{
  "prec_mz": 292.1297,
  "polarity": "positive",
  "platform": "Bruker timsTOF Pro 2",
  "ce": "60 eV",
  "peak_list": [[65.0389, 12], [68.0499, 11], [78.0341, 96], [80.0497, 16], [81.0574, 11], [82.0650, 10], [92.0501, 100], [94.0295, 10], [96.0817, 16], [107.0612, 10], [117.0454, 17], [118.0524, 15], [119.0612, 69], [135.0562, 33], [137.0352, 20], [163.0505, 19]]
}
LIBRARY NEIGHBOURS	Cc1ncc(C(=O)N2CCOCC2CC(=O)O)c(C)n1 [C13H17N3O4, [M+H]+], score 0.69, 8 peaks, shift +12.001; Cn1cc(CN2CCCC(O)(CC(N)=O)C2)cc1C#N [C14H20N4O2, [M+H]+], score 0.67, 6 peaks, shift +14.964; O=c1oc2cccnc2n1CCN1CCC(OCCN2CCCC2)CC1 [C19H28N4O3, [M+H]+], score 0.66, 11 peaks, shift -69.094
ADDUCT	[M+H]+
CANDIDATE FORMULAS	C14H17N3O4 (+1.8 ppm), C11H21ClF3NO2 (+3.9 ppm), C9H17F4N3O3 (+6.2 ppm); 24 CHNOPSFCl formulas within 10 ppm
FORMULA	C14H17N3O4
SMILES	COC(=O)C1(NCCn2c(=O)oc3cccnc32)CCC1
